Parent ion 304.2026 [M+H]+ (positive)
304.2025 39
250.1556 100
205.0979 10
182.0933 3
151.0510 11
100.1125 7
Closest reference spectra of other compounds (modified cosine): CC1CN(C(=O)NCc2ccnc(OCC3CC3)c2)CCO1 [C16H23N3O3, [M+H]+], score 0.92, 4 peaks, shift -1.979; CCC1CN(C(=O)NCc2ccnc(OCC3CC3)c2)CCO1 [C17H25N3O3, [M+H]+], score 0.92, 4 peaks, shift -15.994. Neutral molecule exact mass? 303.1947. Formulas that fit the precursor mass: C17H25N3O2 (+2.1 ppm), C12H26ClN7 (+5.0 ppm), C10H22FN9O (+7.2 ppm), C14H29N3O2S (-9.0 ppm); 10 CHNOPSFCl formulas within 10 ppm. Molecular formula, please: C17H25N3O2. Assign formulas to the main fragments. 250.1556 C13H20N3O2+; 205.0979 C11H13N2O2+; 151.0510 C7H7N2O2+; 100.1125 C6H14N+. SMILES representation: CN(CC1CCC1)C(=O)NCc1ccnc(OCC2CC2)c1. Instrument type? Bruker timsTOF Pro 2. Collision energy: 20 eV. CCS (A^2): 178.7.
